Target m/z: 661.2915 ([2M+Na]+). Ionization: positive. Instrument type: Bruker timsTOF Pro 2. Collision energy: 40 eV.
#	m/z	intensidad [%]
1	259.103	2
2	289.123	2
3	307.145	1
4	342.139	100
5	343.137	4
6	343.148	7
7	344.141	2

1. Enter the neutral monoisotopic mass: 319.1508
2. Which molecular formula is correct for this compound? C14H20F3N3O2
3. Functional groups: amide, methoxy, pyrazole, trifluoromethyl
4. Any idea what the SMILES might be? C(=O)(NCC1(OC)CCCCC1)c1cnn(CC(F)(F)F)c1
